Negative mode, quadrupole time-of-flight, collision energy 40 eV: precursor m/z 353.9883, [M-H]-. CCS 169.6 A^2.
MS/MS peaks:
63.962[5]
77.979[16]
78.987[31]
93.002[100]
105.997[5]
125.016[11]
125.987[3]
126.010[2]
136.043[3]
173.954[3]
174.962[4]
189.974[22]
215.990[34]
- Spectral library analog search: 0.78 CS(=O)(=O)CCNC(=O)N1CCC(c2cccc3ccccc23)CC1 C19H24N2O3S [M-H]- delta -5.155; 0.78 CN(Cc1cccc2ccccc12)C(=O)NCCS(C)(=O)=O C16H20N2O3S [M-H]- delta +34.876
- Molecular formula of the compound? C11H14ClNO6S2
- Fragment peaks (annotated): 215.990 C8H7ClNO2S-; 93.002 C2H5O2S-; 78.987 CH3O2S-
- Best-matching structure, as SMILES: c1(Cl)cc(C(=O)O)cc(S(=O)(=O)NC(C)CS(C)(=O)=O)c1
